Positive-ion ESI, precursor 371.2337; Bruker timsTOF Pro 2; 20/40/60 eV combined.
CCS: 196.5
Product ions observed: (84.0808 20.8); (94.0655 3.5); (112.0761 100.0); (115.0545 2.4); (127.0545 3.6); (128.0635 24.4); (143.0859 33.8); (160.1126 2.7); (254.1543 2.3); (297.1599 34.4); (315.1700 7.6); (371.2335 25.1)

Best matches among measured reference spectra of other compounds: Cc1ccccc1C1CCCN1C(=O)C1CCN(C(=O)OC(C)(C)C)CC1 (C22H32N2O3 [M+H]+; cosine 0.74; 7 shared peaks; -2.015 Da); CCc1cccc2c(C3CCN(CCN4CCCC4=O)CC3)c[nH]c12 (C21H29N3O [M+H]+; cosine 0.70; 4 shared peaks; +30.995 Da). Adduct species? [M+H]+. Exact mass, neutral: 370.2256. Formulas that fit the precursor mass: C22H30N2O3 (+2.1 ppm), C12H31FN8O2S (-2.8 ppm), C14H35ClN6OS (-4.7 ppm), C15H27FN8O2 (+6.3 ppm), C15H35FN4OS2 (+7.5 ppm); 43 CHNOPSFCl formulas within 10 ppm. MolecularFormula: C22H30N2O3. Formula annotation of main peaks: 297.1599 C18H21N2O2+; 143.0859 C11H11+; 128.0635 C10H8+; 112.0761 C6H10NO+; 84.0808 C5H10N+. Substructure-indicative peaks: 84.0808 = tetrahydropyridinium (piperidine type). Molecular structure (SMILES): CC(C)COC(=O)N1CCC(C(=O)N2CC3CCC2c2ccccc23)CC1.
